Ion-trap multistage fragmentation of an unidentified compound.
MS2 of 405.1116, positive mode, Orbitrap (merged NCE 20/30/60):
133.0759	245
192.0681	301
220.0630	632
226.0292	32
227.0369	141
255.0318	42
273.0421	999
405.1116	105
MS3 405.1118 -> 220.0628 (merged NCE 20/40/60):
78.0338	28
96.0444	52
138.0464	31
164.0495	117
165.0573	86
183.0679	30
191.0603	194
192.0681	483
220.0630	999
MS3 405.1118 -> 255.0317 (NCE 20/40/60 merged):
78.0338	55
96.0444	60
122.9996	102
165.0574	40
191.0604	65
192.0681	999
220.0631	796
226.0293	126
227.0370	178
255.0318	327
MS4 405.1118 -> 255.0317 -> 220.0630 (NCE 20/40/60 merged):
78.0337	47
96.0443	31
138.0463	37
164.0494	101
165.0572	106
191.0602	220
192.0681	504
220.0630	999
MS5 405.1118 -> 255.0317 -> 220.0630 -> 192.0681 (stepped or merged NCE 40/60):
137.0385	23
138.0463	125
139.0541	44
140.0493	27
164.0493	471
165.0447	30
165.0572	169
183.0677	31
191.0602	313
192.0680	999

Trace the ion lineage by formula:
C22H18ClN4O2+ -(C8H10N2O)-> C14H8ClN2O+ -(Cl)-> C14H8N2O+ -(CO)-> C13H8N2+
Q: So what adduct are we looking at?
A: [M+H]+
Q: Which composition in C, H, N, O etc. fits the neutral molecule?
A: C22H17ClN4O2
Q: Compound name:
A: 3-(4-CHLOROPHENYL)-N-(4-ACETAMIDOPHENYL)IMIDAZO[1,2-A]PYRIDINE-2-CARBOXAMIDE
Q: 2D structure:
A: CC(=O)Nc1ccc(NC(=O)c2nc3ccccn3c2-c2ccc(Cl)cc2)cc1
